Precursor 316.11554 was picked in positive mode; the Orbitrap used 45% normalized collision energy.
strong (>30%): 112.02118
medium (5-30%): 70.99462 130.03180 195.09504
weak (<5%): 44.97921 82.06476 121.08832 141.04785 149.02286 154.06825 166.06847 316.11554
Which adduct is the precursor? [M+H]+. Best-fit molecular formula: C13H21N3O2S2. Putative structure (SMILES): Cc1nc(CN2CCC(NS(=O)(=O)C3CC3)CC2)cs1.
